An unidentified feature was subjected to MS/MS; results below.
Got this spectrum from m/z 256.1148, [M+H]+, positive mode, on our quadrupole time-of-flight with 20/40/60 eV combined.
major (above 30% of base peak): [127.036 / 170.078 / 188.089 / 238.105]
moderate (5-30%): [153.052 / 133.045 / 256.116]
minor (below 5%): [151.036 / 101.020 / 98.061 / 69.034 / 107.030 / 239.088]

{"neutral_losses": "H2O (water) to 238.105", "formula": "C13H15F2NO2", "smiles": "O=C(NCC(O)Cc1ccc(F)cc1F)C1CC1"}
